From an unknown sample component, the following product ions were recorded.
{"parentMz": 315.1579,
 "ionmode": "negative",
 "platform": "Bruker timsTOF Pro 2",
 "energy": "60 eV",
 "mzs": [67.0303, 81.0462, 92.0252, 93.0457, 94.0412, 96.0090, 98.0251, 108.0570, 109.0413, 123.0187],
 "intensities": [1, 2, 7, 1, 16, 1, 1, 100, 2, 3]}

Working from [M-H]-: M = 315.1579 + 1.0073 = 316.1652 Da.
Exam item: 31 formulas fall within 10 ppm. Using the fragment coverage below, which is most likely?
C15H20N6O2 +1.3 ppm, 100%
C12H21FN6O3 -2.3 ppm, 100%
C14H24N2O6 +5.5 ppm, 100%
Peak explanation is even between C15H20N6O2 and C14H24N2O6. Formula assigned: C15H20N6O2 (+1.3 ppm, RDBE 9).
MS2 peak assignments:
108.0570 C5H6N3-, loss of C10H13N3O2
94.0412 C4H4N3-, loss of C11H15N3O2
92.0252 C4H2N3-, loss of C11H17N3O2
Name: N-(3-ethyl-5-methyl-1,2-oxazol-4-yl)-4-(pyrimidin-2-yl)piperazine-1-carboxamide; Formula: C15H20N6O2; SMILES: o1nc(CC)c(NC(=O)N2CCN(c3ncccn3)CC2)c1C
